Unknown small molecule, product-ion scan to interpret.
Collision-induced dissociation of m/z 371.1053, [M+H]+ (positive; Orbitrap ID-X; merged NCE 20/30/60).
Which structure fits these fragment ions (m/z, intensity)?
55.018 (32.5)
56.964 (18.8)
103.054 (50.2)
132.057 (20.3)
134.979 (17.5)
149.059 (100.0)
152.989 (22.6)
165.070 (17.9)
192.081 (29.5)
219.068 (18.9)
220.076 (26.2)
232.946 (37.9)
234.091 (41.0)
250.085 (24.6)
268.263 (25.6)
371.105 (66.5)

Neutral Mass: 370.0987
Formula: C19H18N2O4S
Class: Benzene and substituted derivatives / Benzenesulfonamides
Smiles: c1cccc(-c2noc(C)c2-c2ccc(S(=O)(=O)NC(=O)CC)cc2)c1
Name: Parecoxib
